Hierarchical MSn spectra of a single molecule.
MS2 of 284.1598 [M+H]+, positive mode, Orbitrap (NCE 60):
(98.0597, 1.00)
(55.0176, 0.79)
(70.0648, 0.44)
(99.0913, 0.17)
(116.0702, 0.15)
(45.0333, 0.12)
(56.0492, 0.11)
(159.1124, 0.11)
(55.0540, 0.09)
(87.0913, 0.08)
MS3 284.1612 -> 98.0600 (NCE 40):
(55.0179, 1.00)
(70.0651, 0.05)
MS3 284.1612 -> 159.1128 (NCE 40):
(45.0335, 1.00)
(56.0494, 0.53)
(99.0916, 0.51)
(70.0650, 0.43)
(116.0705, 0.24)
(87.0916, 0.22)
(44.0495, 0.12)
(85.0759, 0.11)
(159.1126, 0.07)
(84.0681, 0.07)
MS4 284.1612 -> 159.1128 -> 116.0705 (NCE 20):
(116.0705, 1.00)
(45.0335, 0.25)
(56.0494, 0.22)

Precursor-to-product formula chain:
C13H22N3O4+ -(C8H14N2O3)-> C5H8NO+
C13H22N3O4+ -(C6H7NO2)-> C7H15N2O2+ -(C2H5N)-> C5H10NO2+
Based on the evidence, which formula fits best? C13H21N3O4. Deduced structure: COCC(=O)N1CCN(C(=O)C2CCCC(=O)N2)CC1.
